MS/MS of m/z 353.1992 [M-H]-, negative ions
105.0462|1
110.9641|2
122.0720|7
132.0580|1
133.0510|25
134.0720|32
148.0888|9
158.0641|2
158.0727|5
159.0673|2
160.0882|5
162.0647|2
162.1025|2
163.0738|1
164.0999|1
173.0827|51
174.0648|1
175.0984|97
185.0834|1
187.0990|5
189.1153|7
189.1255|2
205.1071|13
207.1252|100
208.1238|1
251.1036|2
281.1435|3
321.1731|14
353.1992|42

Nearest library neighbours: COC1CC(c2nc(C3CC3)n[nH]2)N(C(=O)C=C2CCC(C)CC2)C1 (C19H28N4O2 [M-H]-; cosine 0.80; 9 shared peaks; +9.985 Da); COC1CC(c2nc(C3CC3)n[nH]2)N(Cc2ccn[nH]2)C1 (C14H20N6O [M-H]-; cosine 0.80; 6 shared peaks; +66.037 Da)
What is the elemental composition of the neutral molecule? C20H26N4O2
Detected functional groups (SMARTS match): methoxy, tertiary amine, benzene ring, pyrrolidine
SMILES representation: n1[nH]c(C2CC(OC)CN2CCc2ccc3c(c2)CCO3)nc1C1CC1
Instrument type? Bruker timsTOF Pro 2
CE: 40 eV
Collision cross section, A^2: 191.8
